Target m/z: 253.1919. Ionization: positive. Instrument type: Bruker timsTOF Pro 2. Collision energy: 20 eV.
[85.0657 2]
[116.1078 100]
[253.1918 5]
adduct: [M+H]+
formula: C14H24N2O2
fragments: 116.1078 C6H14NO+
groups: urea
name: 3-{bicyclo[2.2.1]heptan-1-yl}-1-methyl-1-(oxan-4-yl)urea
smiles: O=C(NC12CCC(CC1)C2)N(C)C1CCOCC1
